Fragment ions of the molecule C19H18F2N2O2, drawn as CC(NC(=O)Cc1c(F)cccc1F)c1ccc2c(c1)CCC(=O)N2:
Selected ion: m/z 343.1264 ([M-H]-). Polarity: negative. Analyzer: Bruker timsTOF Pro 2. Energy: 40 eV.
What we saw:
'127.036' '9' C7H5F2-,
'149.029' '10',
'150.037' '45',
'170.061' '16' C11H8NO-,
'172.077' '100' C11H10NO-
